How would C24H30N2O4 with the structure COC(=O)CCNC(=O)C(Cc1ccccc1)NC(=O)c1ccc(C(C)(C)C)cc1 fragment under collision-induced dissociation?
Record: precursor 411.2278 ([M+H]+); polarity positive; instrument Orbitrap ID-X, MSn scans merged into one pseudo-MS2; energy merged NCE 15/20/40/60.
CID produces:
79.0541;2 [C6H7+] 91.0542;7 [C7H7+] 103.0541;2 [C8H7+] 104.0702;12 [C4H10NO2+] 105.0698;8 [C8H9+] 117.0698;5 [C9H9+]
118.0777;8 [C9H10+] 146.0726;6 [C10H10O+] 161.0961;100 [C11H13O+] 280.1695;33 [C19H22NO+] 308.1642;49 [C20H22NO2+]
